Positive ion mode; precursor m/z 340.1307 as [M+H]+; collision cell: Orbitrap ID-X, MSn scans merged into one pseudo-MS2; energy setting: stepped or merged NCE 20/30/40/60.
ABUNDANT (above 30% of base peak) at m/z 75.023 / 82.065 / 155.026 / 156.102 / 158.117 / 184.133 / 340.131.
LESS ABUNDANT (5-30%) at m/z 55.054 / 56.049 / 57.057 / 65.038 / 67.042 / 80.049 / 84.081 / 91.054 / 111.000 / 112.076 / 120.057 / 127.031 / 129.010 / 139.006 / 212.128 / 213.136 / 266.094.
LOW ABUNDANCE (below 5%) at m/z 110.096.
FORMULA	C17H22ClNO4
SMILES	CCOC(=O)C1CCN(C(=O)C(C)Oc2cccc(Cl)c2)CC1
